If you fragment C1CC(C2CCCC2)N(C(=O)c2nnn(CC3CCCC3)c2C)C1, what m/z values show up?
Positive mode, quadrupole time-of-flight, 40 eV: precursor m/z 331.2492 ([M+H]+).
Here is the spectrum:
79.0549 143 C6H7+
81.0706 421 C6H9+
83.0861 999 C6H11+
84.0451 191 C4H6NO+
110.0359 134 C4H4N3O+
124.1132 284 C8H14N+
136.1131 304 C9H14N+
138.1286 278 C9H16N+
148.1133 150 C10H14N+
165.1395 105
166.1245 356 C10H16NO+
192.1142 561 C10H14N3O+
